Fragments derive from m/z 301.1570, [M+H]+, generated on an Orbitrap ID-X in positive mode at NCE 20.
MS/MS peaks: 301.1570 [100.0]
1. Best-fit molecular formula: C15H17FN6
2. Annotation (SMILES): Fc1cncnc1N1CCN(c2cc(C3CC3)ncn2)CC1
3. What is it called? 4-Cyclopropyl-6-[4-(5-fluoropyrimidin-4-yl)piperazin-1-yl]pyrimidine
